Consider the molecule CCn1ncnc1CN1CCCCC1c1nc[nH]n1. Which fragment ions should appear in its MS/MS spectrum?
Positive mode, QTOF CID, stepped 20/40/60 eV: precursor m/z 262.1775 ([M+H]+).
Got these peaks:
strong (>30%): 165.1148 [C8H13N4+]
medium (5-30%): 96.0814 [C6H10N+] 122.0720 [C6H8N3+] 136.0879 [C7H10N3+] 193.1456 [C10H17N4+] 262.1780 [C12H20N7+]
weak (<5%): 108.0563 [C5H6N3+]
